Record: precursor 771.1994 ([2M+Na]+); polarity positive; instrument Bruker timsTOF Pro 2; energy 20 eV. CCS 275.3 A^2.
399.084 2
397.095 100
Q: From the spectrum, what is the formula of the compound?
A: C17H18N4O4S
